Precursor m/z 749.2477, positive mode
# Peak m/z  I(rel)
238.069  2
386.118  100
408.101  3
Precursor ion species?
[2M+Na]+
Molecular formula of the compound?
C19H19F2NO4
Top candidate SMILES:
c1(CN(CCC(=O)O)C(=O)Cc2ccc(OC)cc2)cccc(F)c1F
Instrument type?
Bruker timsTOF Pro 2
Energy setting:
stepped 20/40/60 eV
CCS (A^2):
256.9
